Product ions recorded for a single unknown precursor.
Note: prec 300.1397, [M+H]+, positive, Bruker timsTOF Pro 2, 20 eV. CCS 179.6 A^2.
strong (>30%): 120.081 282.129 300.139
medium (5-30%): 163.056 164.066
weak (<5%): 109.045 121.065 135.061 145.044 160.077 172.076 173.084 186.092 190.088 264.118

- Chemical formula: C18H18FNO2
- Annotated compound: 2-(3-fluorophenyl)-N-[4-(2-hydroxyethyl)phenyl]cyclopropane-1-carboxamide
- Candidate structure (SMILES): O=C(Nc1ccc(CCO)cc1)C1CC1c1cccc(F)c1
